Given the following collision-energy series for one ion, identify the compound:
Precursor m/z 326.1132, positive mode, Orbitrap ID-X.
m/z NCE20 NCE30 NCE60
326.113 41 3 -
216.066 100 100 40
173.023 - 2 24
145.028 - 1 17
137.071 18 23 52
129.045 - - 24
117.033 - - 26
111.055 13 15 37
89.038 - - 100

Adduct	[M+H]+
Fragments	216.066 C12H10NO3+, 173.023 C10H5O3+, 145.028 C9H5O2+, 137.071 C7H9N2O+, 117.033 C8H5O+, 111.055 C5H7N2O+
Formula	C17H15N3O4
Smiles	c1cccc2oc(C(=O)NCCn3nc(C)ccc3=O)cc(=O)c12
